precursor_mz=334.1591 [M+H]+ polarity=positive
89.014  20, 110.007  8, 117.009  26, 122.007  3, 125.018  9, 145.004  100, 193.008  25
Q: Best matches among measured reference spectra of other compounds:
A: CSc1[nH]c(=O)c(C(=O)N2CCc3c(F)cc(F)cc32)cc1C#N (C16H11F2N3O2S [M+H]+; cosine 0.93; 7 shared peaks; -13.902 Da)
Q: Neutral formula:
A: C17H23N3O2S
Q: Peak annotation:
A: 193.008 C8H5N2O2S+; 145.004 C7HN2O2+; 117.009 C6HN2O+
Q: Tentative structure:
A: CSc1[nH]c(=O)c(C(=O)NCC2(CC(C)C)CCC2)cc1C#N
Q: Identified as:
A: 5-cyano-N-{[1-(2-methylpropyl)cyclobutyl]methyl}-6-(methylsulfanyl)-2-oxo-1,2-dihydropyridine-3-carboxamide
Q: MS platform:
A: Bruker timsTOF Pro 2
Q: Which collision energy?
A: 60 eV
Q: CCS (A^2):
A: 186.0
